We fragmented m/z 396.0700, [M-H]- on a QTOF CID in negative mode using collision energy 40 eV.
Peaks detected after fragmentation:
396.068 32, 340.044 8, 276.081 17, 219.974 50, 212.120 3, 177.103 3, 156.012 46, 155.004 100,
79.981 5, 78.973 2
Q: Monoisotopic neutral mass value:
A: 397.0766
Q: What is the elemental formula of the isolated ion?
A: C16H18N3O5S2-
Q: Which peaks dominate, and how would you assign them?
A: 219.974 C6H6NO4S2-; 156.012 C6H6NO2S-; 155.004 C6H5NO2S-
Q: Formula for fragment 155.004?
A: C6H5NO2S-
Q: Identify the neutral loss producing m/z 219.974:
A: C10H12N2O
Q: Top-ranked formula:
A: C16H19N3O5S2
Q: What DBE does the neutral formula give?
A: 9
Q: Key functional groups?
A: amide, aniline nitrogen, sulfonamide, benzene ring
Q: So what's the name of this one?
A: N-[2-methyl-3-(3-sulfamoylbenzenesulfonamido)phenyl]propanamide
Q: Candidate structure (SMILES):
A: CCC(=O)Nc1cccc(NS(=O)(=O)c2cccc(S(N)(=O)=O)c2)c1C
